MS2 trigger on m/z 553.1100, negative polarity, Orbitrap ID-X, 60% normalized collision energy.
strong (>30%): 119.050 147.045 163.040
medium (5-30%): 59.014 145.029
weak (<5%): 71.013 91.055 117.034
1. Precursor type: [M+Cl]-
2. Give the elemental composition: C25H26O12
3. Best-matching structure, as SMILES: O=C(C=Cc1ccc(O)cc1)OCC1=CC2OC(=O)C3=COC(OC4OC(CO)C(O)C(O)C4O)C1C32
4. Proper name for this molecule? 10-O-Coumaroyl-10-O-deacetylasperuloside
